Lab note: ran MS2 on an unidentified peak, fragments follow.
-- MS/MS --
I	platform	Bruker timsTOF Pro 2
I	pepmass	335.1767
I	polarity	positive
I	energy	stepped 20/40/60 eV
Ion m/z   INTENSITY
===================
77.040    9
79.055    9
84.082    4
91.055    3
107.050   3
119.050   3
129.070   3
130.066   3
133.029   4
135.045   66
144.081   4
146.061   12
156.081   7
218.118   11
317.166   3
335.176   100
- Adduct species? [M+H]+
- Candidate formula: C21H22N2O2
- Which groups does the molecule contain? carboxylic acid, tertiary amine, benzene ring, indole, piperidine
- Structure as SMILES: O=C(O)c1ccccc1CN1CCC(c2c[nH]c3ccccc23)CC1
